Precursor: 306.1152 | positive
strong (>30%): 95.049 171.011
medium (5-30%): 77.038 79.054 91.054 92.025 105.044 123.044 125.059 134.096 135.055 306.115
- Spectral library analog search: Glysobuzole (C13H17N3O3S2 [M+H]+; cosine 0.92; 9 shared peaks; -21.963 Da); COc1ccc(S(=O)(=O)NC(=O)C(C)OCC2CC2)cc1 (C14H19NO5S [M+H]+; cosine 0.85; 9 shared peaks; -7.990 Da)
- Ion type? [M+H]+
- Possible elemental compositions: C11H20ClN5OS (+0.7 ppm), C10H20N5O2PS (+1.3 ppm), C16H19NO3S (-2.1 ppm), C8H21ClFN5O2S (-3.0 ppm), C8H18ClF2N5O3 (+4.3 ppm); 19 CHNOPSFCl formulas within 5 ppm
- What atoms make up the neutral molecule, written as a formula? C16H19NO3S
- Top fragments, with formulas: 171.011 C7H7O3S+, 134.096 C9H12N+, 95.049 C6H7O+, 92.025 C6H4O+, 91.054 C7H7+
- What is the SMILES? COc1ccc(S(=O)(=O)NCCCc2ccccc2)cc1
- Instrument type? Orbitrap ID-X
- Energy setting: NCE 15/20/60 merged
